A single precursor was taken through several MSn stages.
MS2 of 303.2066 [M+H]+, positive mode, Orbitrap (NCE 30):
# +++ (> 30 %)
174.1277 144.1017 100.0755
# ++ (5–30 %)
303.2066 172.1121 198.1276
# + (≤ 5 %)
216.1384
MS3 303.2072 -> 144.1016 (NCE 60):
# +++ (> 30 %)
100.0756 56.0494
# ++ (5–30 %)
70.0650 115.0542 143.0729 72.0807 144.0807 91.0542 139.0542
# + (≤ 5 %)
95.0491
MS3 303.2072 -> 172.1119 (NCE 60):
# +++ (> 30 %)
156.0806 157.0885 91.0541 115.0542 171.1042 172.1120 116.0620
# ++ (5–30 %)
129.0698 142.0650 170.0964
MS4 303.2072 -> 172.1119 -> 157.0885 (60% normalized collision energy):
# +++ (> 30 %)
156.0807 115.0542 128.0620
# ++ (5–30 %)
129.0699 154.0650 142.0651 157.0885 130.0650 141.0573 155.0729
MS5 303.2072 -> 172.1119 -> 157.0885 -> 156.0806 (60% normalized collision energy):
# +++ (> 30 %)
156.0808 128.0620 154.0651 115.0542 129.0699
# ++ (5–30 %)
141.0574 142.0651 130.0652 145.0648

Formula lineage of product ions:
C18H27N2O2+ -(C11H13N)-> C7H14NO2+
C18H27N2O2+ -(C6H13NO2)-> C12H14N+ -(CH3)-> C11H11N+ -(H)-> C11H10N+
Question: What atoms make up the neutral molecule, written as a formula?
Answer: C18H26N2O2
Question: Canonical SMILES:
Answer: Cc1ccc2c(c1)c(C)c(C)n2CC(O)CN1CCOCC1
Question: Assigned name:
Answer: 1-(4-morpholinyl)-3-(2,3,5-trimethyl-1H-indol-1-yl)-2-propanol
